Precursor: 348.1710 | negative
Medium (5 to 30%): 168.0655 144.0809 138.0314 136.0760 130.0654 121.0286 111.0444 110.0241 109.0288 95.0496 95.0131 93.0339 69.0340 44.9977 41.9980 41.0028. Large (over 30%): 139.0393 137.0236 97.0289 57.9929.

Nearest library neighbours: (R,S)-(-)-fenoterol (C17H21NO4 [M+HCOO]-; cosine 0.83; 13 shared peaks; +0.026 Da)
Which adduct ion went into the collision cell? [M-H]-
Monoisotopic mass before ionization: 349.1790
Formula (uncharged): C21H23N3O2
Motif-indicating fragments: 41.9980 = cyanate
Class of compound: Indoles and derivatives / Tryptamines and derivatives
Structural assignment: Cc1[nH]c2ccccc2c1CCNCc1ccc(C=CC(=O)NO)cc1
Molecule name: Panobinostat
Which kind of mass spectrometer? Orbitrap ID-X
Energy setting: NCE 60
